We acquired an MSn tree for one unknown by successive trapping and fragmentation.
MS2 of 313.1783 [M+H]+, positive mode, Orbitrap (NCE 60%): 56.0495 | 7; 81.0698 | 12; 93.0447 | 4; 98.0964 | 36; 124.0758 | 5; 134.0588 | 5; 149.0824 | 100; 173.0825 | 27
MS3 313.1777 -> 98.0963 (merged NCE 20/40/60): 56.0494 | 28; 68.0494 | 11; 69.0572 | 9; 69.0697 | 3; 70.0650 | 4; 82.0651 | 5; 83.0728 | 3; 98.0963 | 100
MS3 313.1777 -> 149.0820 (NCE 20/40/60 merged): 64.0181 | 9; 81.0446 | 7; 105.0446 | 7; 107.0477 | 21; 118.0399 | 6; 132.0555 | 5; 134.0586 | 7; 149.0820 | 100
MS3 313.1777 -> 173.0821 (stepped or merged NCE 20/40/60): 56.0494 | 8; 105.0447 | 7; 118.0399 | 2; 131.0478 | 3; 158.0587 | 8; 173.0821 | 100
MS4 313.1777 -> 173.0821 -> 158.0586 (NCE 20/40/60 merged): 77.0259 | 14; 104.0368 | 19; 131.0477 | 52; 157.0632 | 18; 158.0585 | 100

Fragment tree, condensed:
C16H21N6O+ -(C10H9N5O)-> C6H12N+
C16H21N6O+ -(C9H12N2O)-> C7H9N4+
C16H21N6O+ -(C7H12N2O)-> C9H9N4+ -(CH3)-> C8H6N4+
{"formula": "C16H20N6O", "smiles": "CC1CCN(C(=O)CC#N)CC1N(C)c1ncnc2[nH]ccc12", "name": "Tofacitinib"}
